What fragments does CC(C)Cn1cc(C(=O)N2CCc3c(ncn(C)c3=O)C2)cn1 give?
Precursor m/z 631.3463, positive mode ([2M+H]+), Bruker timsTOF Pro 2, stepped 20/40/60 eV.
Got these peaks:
1) 95.023[5] "C4H3N2O+"
2) 151.088[22] "C8H11N2O+"
3) 166.097[3] "C8H12N3O+"
4) 192.078[6] "C9H10N3O2+"
5) 316.177[100] "C16H22N5O2+"
